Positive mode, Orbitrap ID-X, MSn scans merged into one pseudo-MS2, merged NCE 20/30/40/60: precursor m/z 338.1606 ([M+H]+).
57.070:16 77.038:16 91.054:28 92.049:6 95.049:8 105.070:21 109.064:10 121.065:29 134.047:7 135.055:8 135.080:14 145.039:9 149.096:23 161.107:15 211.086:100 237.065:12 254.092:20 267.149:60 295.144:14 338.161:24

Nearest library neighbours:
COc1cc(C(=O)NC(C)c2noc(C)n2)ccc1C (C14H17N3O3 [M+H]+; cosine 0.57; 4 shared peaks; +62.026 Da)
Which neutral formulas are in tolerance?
C14H24FNO7 (-1.1 ppm), C18H19N5O2 (-1.6 ppm), C13H22F3N5S (-4.4 ppm), C12H25Cl2N7 (-4.5 ppm), C12H24ClN5O4 (+4.9 ppm); 19 CHNOPSFCl formulas within 5 ppm
What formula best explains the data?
C18H19N5O2
Predicted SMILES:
CC(C)(C)c1ccc(Oc2nnnn2-c2ccc(C(N)=O)cc2)cc1
